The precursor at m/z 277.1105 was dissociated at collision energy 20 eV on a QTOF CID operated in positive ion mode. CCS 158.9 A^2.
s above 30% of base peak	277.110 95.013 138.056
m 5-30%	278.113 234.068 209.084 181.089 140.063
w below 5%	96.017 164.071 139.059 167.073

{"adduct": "[M+H]+", "neutral_mass": "276.1023", "formula": "C13H13FN4O2", "groups": "amide, aniline nitrogen, piperazine, furan, pyrimidine, aryl fluoride", "smiles": "O=C(c1ccco1)N1CCN(c2ncc(F)cn2)CC1"}
